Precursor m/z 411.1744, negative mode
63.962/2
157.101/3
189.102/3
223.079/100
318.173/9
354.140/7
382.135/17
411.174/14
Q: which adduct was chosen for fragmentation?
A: [M-H]-
Q: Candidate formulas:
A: C23H28N2O3S (-0.9 ppm), C18H31F2O6P (-2.3 ppm), C10H24F4N8O5 (+2.7 ppm), C20H29FN2O4S (-3.7 ppm); 65 CHNOPSFCl formulas within 5 ppm
Q: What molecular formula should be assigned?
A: C23H28N2O3S
Q: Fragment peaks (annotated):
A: 382.135 C21H22N2O3S-; 354.140 C20H22N2O2S-; 223.079 C12H15O2S-; 189.102 C11H13N2O-
Q: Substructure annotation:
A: lactam, aniline nitrogen, sulfonamide, benzene ring
Q: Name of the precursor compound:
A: 4-CYCLOHEXYL-N-(1-ETHYL-2-OXO-1,2,3,4-TETRAHYDROQUINOLIN-6-YL)BENZENE-1-SULFONAMIDE
Q: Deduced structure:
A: CCN1C(=O)CCc2cc(NS(=O)(=O)c3ccc(C4CCCCC4)cc3)ccc21
Q: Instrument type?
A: Orbitrap ID-X
Q: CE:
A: NCE 60%
